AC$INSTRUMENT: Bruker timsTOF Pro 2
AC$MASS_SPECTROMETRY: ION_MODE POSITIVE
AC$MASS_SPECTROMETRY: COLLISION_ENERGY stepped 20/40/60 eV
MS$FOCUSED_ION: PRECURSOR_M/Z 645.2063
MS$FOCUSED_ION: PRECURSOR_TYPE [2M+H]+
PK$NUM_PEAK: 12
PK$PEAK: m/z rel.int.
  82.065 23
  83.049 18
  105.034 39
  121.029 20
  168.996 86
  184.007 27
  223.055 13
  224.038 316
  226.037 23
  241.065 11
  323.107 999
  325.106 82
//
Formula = C15H18N2O4S
Fragments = 224.038 C10H10NO3S+, 168.996 C7H5O3S+, 105.034 C7H5O+
Name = 3-{3-oxa-6-azabicyclo[3.1.1]heptane-6-carbonyl}-N-(prop-2-en-1-yl)benzene-1-sulfonamide
Smiles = C=CCNS(=O)(=O)c1cccc(C(=O)N2C3COCC2C3)c1
